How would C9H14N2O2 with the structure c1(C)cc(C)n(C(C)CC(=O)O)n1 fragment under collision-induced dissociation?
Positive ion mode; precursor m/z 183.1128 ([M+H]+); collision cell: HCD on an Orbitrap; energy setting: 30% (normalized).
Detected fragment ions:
mz,intensity,formula
43.0177,5,C2H3O+
69.0331,31,C4H5O+
87.0437,4,C4H7O2+
97.0757,100,C5H9N2+
123.0913,11,C7H11N2+
165.1020,10,C9H13N2O+
183.1126,8,C9H15N2O2+
